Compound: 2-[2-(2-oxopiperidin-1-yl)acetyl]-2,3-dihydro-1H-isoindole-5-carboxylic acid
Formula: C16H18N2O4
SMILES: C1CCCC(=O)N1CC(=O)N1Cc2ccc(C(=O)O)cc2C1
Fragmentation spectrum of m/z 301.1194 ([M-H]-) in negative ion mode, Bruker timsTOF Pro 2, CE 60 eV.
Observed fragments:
MINOR (<5%): [157.055, 131.039, 130.067, 118.031, 110.025, 90.047, 83.049, 81.035]
MODERATE (5-30%): [158.061, 144.046, 118.066, 96.046, 91.056]
MAJOR (>30%): [116.050, 98.061, 89.039]
